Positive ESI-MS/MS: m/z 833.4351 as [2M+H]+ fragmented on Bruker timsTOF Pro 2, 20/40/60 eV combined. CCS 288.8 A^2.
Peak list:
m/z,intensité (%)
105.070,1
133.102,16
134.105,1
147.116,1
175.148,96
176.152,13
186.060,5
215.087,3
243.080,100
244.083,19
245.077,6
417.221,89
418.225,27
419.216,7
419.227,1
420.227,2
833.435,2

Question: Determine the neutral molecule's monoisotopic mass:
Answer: 416.2134
Question: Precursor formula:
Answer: C46H65N4O6S2+
Question: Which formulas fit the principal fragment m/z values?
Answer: 243.080 C10H15N2O3S+; 186.060 C8H12NO2S+; 175.148 C13H19+; 133.102 C10H13+
Question: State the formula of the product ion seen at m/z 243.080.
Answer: C10H15N2O3S+
Question: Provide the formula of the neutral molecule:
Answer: C23H32N2O3S
Question: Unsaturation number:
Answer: 9
Question: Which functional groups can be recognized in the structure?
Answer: amide, sulfone, secondary amine, benzene ring
Question: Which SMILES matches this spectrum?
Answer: Cc1ccc(S(C)(=O)=O)cc1NC(=O)CNC(c1ccc(C(C)C)cc1)C(C)C
